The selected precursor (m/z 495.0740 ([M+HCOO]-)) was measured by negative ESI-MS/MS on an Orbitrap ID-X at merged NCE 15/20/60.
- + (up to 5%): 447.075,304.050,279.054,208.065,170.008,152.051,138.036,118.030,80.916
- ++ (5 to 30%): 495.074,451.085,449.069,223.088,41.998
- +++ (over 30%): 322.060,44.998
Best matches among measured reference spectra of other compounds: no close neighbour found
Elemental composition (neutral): C20H14F4N4O2S
Key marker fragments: 41.998 = cyanate
double_bond_equivalents: 14
Name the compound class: Imidazolidines
Enter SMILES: CC1(C)C(=O)N(c2ccc(C#N)c(C(F)(F)F)c2)C(=S)N1c1ccc(C(N)=O)c(F)c1
Library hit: N-desmethyl enzalutamide
